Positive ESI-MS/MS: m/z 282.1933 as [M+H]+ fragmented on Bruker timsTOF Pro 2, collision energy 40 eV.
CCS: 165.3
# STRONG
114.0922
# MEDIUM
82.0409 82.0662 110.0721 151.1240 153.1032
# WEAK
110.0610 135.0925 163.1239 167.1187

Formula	C13H23N5O2
Smiles	CCn1nncc1CN1CCCC1(COC)C(=O)NC
